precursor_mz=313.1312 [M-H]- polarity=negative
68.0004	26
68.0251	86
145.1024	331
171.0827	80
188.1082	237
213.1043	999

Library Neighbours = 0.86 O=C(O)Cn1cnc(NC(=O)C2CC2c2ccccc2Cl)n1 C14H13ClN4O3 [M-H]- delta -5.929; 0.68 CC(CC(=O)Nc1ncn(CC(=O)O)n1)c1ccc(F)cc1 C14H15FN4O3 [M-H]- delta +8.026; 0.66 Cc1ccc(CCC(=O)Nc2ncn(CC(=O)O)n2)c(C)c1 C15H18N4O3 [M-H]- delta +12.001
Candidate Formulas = C16H18N4O3 (+1.9 ppm), C13H22ClF3N2O (+3.8 ppm), C10H23ClN4O5 (+8.8 ppm); 41 CHNOPSFCl formulas within 10 ppm
Formula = C16H18N4O3
Fragments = 188.1082 C12H14NO-; 171.0827 C12H11O-; 145.1024 C11H13-; 68.0251 C2H2N3-
Rdbe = 10
Groups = carboxylic acid, amide, benzene ring
Smiles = c1(C)cc(C2CC2C(=O)Nc2ncn(CC(=O)O)n2)ccc1C
Name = rac-2-{3-[(1R,2R)-2-(3,4-dimethylphenyl)cyclopropaneamido]-1H-1,2,4-triazol-1-yl}acetic acid
Instrument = Bruker timsTOF Pro 2
Collision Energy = 40 eV
Ccs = 175.7
